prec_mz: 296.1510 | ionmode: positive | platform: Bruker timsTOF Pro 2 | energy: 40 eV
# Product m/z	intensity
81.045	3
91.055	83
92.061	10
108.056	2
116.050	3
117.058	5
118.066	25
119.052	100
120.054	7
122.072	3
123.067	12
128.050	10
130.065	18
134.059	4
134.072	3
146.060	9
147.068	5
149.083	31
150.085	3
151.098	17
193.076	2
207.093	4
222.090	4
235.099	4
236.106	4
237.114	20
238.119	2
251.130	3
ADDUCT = [M+H]+
FORMULA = C16H17N5O
SMILES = CCc1nn(C)c2[nH]nc(NC(=O)C3Cc4ccccc43)c12
